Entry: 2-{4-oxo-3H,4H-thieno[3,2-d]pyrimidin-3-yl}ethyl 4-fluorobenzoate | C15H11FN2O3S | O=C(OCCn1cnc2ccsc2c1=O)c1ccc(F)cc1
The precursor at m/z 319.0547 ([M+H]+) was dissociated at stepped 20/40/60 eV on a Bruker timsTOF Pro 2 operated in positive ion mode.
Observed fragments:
95.030 27
123.025 87
167.051 100
179.028 8
319.055 8
